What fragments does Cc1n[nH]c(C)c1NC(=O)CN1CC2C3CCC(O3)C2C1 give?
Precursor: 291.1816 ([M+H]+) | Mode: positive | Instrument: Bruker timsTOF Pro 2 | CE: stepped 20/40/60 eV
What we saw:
strong (>30%): 152.107 291.182
medium (5-30%): 93.070 95.086 122.097
weak (<5%): 77.039 91.054 134.097
CCS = 171.6
